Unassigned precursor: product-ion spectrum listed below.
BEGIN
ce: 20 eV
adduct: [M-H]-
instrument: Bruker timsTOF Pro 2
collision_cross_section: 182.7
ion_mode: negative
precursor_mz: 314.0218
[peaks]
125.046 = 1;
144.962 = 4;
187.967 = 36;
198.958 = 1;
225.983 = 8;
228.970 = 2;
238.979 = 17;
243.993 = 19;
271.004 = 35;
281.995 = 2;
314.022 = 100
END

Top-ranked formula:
C11H11Cl2N5O2
Inferred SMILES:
COCC(NC(=O)c1cc(Cl)cc(Cl)c1)c1nnn[nH]1
